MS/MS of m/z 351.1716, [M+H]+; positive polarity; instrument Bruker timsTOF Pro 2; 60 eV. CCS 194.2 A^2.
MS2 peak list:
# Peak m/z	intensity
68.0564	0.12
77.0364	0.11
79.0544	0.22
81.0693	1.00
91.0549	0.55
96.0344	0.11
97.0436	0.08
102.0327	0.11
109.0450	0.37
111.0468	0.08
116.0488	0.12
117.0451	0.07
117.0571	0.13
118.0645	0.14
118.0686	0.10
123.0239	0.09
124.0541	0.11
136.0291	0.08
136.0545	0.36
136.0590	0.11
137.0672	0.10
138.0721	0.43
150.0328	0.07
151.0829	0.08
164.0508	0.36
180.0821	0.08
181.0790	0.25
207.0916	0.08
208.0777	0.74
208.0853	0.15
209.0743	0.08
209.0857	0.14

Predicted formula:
C18H23FN2O4
Translate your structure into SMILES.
O=C(NC1CCC(C(=O)O)CC1)c1ccc(N2CCOCC2)c(F)c1
